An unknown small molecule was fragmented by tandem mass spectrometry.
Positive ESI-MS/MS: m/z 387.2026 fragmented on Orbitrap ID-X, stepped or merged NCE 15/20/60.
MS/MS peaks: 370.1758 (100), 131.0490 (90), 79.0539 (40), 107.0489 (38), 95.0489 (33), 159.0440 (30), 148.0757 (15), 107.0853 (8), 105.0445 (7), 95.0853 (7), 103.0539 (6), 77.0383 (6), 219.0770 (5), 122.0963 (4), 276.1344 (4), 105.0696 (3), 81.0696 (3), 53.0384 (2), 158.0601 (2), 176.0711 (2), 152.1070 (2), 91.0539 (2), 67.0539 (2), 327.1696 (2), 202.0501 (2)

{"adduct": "[M+NH4]+", "neutral_mass": "369.1689", "precursor_ion": "C20H27N4O4+", "fragments": "370.1758 C20H24N3O4+, 131.0490 C9H7O+, 79.0539 C6H7+", "neutral_losses": "H3N (ammonia from the adduct) to 370.1758", "diagnostic_ions": "77.0383 = phenyl", "formula": "C20H23N3O4", "rdbe": "11", "groups": "imide; nitrile; urea; benzene ring", "smiles": "N#CC1(CCCN2C(=O)NC3(CCOc4ccccc43)C2=O)CCOCC1"}
